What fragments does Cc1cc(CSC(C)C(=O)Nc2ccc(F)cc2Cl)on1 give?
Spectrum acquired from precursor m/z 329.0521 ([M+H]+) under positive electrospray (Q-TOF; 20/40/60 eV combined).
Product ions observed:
82.0657; 17 / 86.0063; 3 / 87.0267; 14 / 96.0450; 69 / 100.0221; 2 / 114.0378; 2 / 115.0217; 10 / 128.0173; 15 / 128.0534; 11 / 136.0562; 3 / 137.0638; 3 / 146.0174; 3 / 156.0486; 100 / 158.0179; 2 / 172.0329; 4 / 184.0431; 10 / 200.0279; 2
